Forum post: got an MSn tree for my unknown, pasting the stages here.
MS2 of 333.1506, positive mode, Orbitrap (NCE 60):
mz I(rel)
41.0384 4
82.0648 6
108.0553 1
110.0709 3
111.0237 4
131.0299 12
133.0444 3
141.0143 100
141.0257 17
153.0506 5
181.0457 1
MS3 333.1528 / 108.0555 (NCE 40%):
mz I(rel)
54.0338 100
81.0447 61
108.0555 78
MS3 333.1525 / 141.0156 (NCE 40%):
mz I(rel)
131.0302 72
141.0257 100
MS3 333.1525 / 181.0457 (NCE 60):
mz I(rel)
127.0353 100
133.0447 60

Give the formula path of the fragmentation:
C17H19F2N4O+, minus C12H13F2NO gives C5H6N3+
C17H19F2N4O+, minus C10H16N4 gives C7H3F2O+
C17H19F2N4O+, minus C7H12N4 gives C10H7F2O+
1. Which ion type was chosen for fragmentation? [M+H]+
2. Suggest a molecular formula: C17H18F2N4O
3. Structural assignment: O=C(c1cc(F)cc(F)c1)N1CCC(c2nncn2C2CC2)CC1
